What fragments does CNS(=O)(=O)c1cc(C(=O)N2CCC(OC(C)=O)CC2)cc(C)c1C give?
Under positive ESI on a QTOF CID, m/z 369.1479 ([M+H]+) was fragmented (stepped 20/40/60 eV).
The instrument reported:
ABUNDANT (over 30%): 226.054 [C10H12NO3S+]	309.128 [C15H21N2O3S+] | LESS ABUNDANT (5 to 30%): 103.055 [C8H7+]	131.050 [C9H7O+]	149.006 [C8H5OS+]	166.009 [C8H6O2S+]	167.016 [C8H7O2S+]	195.012 [C9H7O3S+]	369.148 [C17H25N2O5S+] | LOW ABUNDANCE (up to 5%): 77.039 [C6H5+]	119.050	138.014 [C7H6OS+]	199.100	214.123 [C14H16NO+]	327.138 [C15H23N2O4S+]
